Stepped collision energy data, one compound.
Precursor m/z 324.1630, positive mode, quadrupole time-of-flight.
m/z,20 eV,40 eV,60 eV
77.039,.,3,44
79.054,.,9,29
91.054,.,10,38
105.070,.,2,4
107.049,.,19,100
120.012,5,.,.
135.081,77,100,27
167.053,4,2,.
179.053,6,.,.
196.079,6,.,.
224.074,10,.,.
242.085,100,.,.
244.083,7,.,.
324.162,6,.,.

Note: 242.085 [C11H16NO3S+] is the top peak at low CE, replaced by 107.049 [C7H7O+] once the energy is high.
1. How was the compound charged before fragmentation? [M+H]+
2. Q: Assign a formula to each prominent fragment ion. 242.085 C11H16NO3S+, 224.074 C11H14NO2S+, 135.081 C9H11O+, 107.049 C7H7O+, 91.054 C7H7+, 79.054 C6H7+, 77.039 C6H5+
3. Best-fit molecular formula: C17H25NO3S
4. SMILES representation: C1CCCC(S(=O)CC(=O)NCc2cccc(OCC)c2)C1
5. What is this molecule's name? 2-(cyclohexanesulfinyl)-N-[(3-ethoxyphenyl)methyl]acetamide
